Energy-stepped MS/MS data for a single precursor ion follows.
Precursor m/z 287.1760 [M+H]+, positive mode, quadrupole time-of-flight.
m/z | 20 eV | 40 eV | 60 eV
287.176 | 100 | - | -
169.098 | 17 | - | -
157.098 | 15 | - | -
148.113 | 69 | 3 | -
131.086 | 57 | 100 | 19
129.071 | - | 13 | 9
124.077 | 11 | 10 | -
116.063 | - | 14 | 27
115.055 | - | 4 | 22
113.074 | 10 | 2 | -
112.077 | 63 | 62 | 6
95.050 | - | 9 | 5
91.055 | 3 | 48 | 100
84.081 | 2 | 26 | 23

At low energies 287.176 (C17H23N2O2+) dominates the spectrum; 91.055 (C7H7+) does so at high energies.
Molecular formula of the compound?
C17H22N2O2
Connectivity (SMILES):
O=C1CCCCC(C(=O)N2CCC2Cc2ccccc2)N1
